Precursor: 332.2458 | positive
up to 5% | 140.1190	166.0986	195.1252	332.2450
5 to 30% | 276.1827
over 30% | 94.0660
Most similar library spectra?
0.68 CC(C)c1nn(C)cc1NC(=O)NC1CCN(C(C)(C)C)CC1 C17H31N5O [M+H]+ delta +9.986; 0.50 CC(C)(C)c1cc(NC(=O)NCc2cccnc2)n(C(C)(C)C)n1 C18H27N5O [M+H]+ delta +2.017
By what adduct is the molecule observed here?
[M+H]+
Neutral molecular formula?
C18H29N5O
Which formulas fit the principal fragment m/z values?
276.1827 C14H22N5O+, 195.1252 C9H15N4O+, 94.0660 C6H8N+
Write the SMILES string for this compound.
Cn1ccc(CNC(=O)Nc2cc(C(C)(C)C)nn2C(C)(C)C)c1
MS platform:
Bruker timsTOF Pro 2
Which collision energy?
20 eV
Collision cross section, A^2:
184.0
